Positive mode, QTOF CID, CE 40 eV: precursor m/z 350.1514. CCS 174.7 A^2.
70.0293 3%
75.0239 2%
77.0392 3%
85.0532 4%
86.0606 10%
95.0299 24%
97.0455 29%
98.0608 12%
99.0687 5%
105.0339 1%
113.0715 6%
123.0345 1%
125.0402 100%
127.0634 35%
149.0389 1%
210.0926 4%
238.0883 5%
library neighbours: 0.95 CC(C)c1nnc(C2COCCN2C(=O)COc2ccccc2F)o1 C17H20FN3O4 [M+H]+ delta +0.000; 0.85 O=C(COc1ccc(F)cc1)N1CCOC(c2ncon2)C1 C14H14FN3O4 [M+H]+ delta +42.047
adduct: [M+H]+
neutral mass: 349.1438
candidate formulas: C17H20FN3O4 (+1.0 ppm), C18H21F2N3S (+4.9 ppm), C16H23F3NO2P (+6.5 ppm), C15H28ClN3S2 (+8.0 ppm); 60 CHNOPSFCl formulas within 10 ppm
formula: C17H20FN3O4
groups: amide, benzene ring, morpholine, aryl fluoride
smiles: CC(C)c1nnc(C2COCCN2C(=O)COc2ccc(F)cc2)o1
